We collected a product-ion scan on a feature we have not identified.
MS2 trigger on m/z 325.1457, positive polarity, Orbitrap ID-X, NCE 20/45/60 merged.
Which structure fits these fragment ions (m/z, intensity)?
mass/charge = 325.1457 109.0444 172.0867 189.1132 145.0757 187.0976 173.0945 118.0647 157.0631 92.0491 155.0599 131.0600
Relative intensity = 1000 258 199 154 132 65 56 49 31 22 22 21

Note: [M+H]+ assumed; M = 325.1457 - 1.0073 = 324.1384 Da.
Only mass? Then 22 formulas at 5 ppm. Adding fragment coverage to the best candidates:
C18H17FN4O -0.7 ppm, 100%
C21H16N4 +2.9 ppm, 74%
C11H14F2N10 +4.1 ppm, 100%
C15H18F2N4O2 -4.2 ppm, 100%
Equal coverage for C18H17FN4O and C11H14F2N10 in the MS/MS; the formula we report is C18H17FN4O (-0.7 ppm, RDBE 12).
What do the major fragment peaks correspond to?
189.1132 C10H13N4+, loss of C8H5FO
187.0976 C10H11N4+, loss of C8H7FO
173.0945 C10H11N3+, loss of C8H7FNO
172.0867 C10H10N3+, loss of C8H8FNO
157.0631 C9H7N3+, loss of C9H11FNO
118.0647 C8H8N+, loss of C10H10FN3O
109.0444 C7H6F+, loss of C11H12N4O; fluorobenzyl
Structural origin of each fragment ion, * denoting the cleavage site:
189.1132 *NCc1cncc(-c2ccnn2C)c1
187.0976 *NCc1cncc(-c2ccnn2C)c1
173.0945 *Cc1cncc(-c2ccnn2C)c1
172.0867 *Cc1cncc(-c2ccnn2C)c1
The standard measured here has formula C18H17FN4O and structure Cn1nccc1-c1cncc(CNC(=O)Cc2ccc(F)cc2)c1.
